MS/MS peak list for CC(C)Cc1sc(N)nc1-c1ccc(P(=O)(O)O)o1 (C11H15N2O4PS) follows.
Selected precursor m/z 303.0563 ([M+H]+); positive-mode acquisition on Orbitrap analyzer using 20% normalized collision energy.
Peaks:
#MZ|int
223.090|2
285.046|22
303.056|100
